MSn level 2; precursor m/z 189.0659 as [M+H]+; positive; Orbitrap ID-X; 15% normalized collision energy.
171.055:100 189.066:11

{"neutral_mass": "188.0586", "candidate_formulas": "C10H8N2O2 (+0.2 ppm), C7H12ClF3 (+3.5 ppm), C5H11F3N2S (-4.7 ppm), C5H9ClN6 (+4.8 ppm)", "formula": "C10H8N2O2", "neutral_losses": "H2O (water) to 171.055", "smiles": "O=C(O)c1ccccc1-n1cccn1", "name": "2-(1H-pyrazol-1-yl)benzoic acid"}
